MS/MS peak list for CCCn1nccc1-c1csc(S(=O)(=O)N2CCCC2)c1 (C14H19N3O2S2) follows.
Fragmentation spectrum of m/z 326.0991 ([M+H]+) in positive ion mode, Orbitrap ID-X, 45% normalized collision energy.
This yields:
# Big peaks
70.0649 [C4H8N+], 134.0268 [C4H8NO2S+], 150.0244 [C7H6N2S+], 151.0322 [C7H7N2S+], 163.0322 [C8H7N2S+], 164.0400 [C8H8N2S+], 191.0635 [C10H11N2S+], 192.0713 [C10H12N2S+], 193.0791 [C10H13N2S+], 220.0902, 262.1369, 326.0988 [C14H20N3O2S2+]
